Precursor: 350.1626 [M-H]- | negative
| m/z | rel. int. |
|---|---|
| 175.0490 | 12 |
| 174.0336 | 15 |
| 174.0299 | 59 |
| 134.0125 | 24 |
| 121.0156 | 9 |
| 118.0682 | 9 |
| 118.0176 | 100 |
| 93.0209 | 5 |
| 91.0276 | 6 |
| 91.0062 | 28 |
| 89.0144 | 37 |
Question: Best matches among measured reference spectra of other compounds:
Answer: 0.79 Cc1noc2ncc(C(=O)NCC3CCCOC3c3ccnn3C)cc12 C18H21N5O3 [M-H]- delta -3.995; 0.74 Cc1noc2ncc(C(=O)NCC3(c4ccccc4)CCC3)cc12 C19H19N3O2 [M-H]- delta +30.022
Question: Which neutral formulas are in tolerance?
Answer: C12H26F4N3O2P (0.0 ppm), C19H21N5O2 (+1.0 ppm), C8H24ClF2N9O2 (-3.1 ppm), C17H20F3N5 (+8.0 ppm), C13H25F4NO5 (+8.5 ppm); 40 CHNOPSFCl formulas within 10 ppm
Question: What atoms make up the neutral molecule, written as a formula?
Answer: C19H21N5O2
Question: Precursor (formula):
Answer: C19H20N5O2-
Question: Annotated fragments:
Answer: 174.0299 C8H4N3O2-, 118.0682 C8H8N-, 89.0144 C5HN2-
Question: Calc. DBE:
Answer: 12
Question: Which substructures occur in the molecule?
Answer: amide, tertiary amine, pyridine, pyrrolidine
Question: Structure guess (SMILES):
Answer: Cc1noc2ncc(C(=O)NCC3CCN(C)C3c3cccnc3)cc12
Question: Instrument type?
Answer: Bruker timsTOF Pro 2
Question: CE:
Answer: 60 eV
Question: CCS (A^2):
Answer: 192.8
